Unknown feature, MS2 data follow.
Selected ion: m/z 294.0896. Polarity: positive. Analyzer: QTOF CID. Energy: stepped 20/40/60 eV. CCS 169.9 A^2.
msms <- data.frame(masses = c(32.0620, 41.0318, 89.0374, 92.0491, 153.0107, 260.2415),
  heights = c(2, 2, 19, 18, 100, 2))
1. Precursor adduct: [M+H-NH3]+
2. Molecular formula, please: C15H19ClN2O3
3. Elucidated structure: COCC1(C(N)=O)CCCN1C(=O)c1ccc(Cl)c(C)c1
